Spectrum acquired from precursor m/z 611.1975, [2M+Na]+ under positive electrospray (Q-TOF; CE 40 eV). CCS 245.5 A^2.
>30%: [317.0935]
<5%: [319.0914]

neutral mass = 294.1038
formula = C14H18N2O3S
precursor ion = C28H36N4NaO6S2+
